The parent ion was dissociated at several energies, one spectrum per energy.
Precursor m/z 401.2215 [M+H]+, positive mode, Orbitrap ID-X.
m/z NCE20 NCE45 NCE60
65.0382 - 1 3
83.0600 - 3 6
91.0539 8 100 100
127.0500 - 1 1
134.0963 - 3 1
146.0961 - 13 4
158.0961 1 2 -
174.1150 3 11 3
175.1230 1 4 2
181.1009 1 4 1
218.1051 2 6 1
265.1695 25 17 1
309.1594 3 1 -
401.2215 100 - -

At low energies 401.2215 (C26H29N2O2+) dominates the spectrum; 91.0539 (C7H7+) does so at high energies.
{"fragments": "265.1695 C18H21N2+, 174.1150 C11H14N2+, 146.0961 C10H12N+, 91.0539 C7H7+", "formula": "C26H28N2O2", "smiles": "O=C(OCc1ccccc1)C1CN(Cc2ccccc2)CCN1Cc1ccccc1"}
